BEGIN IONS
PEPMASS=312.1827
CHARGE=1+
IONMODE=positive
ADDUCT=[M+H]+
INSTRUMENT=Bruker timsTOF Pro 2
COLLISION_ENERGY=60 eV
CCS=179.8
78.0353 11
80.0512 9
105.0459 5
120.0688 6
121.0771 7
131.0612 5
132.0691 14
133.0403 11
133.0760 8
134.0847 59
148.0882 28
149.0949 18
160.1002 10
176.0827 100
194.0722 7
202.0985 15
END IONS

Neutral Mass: 311.1746
Precursor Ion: C17H22N5O+
Formula: C17H21N5O
Smiles: CN1CCN(c2cc(CNC(=O)c3ccccn3)ccn2)CC1
